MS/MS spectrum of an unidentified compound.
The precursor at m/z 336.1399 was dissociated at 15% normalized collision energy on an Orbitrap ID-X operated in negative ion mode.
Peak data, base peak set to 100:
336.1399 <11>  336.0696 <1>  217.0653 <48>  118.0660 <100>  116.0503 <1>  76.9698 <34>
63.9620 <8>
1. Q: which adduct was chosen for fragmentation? [M-H]-
2. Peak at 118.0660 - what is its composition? C8H8N-
3. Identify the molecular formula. C16H23N3O3S
4. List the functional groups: sulfonamide; urea; benzene ring; piperidine
5. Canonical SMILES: CS(=O)(=O)NCC1CCCCN1C(=O)N1CCc2ccccc21
